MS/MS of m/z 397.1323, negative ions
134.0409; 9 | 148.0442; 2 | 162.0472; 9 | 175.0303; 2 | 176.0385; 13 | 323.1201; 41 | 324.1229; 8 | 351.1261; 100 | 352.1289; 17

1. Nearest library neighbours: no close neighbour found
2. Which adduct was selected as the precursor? [M+HCOO]-
3. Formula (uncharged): C19H17FN4O2
4. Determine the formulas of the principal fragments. 351.1261 C19H16FN4O2-; 162.0472 C8H5FN3-
5. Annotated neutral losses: CH2O2 (formic acid from the adduct) to 351.1261
6. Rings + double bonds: 13
7. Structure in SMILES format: Cc1cccc2c1OCCC2NC(=O)c1cn(-c2ccc(F)cc2)nn1
8. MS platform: Bruker timsTOF Pro 2
9. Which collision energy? 20 eV
10. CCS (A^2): 195.5
